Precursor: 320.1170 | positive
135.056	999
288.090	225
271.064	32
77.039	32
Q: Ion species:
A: [M+H]+
Q: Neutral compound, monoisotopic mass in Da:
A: 319.1088
Q: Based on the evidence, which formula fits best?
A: C16H18ClN3O2
Q: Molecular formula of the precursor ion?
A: C16H19ClN3O2+
Q: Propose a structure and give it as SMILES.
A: COC(CNC(=O)c1n[nH]c2c1CCC2)c1cccc(Cl)c1
Q: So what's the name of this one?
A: N-[2-(3-chlorophenyl)-2-methoxyethyl]-1H,4H,5H,6H-cyclopenta[c]pyrazole-3-carboxamide
Q: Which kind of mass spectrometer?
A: Bruker timsTOF Pro 2
Q: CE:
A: stepped 20/40/60 eV
Q: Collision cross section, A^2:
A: 176.3
